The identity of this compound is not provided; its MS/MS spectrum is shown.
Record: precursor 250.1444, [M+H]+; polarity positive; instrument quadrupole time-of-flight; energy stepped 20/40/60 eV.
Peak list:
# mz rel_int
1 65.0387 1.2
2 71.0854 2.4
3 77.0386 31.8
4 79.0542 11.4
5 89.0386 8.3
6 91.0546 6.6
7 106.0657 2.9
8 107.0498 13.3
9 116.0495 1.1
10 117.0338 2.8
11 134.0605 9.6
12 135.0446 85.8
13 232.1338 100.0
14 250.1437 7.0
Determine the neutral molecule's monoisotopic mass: 249.1365. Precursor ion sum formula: C14H20NO3+. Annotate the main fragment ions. 232.1338 C14H18NO2+; 135.0446 C8H7O2+; 134.0605 C8H8NO+; 107.0498 C7H7O+; 91.0546 C7H7+; 89.0386 C7H5+; 79.0542 C6H7+; 77.0386 C6H5+. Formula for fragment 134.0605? C8H8NO+. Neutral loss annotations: H2O (water) to 232.1338. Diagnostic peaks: 91.0546 = benzyl/tropylium, 77.0386 = phenyl. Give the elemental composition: C14H19NO3. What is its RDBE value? 6. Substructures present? carboxylic acid; amide; benzene ring. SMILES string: CC(C)C(C)C(=O)NCc1cccc(C(=O)O)c1. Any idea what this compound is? 3-[(2,3-dimethylbutanamido)methyl]benzoic acid.
